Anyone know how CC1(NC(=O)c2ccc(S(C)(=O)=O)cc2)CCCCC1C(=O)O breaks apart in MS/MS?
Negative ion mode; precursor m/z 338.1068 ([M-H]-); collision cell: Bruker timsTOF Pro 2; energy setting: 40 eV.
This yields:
338.108 36 (C16H20NO5S-) | 320.096 2 (C16H18NO4S-) | 294.118 9 (C15H20NO3S-) | 198.023 100 (C8H8NO3S-) | 155.017 63 (C7H7O2S-) | 139.994 9 (C6H4O2S-) | 78.986 3 (CH3O2S-)
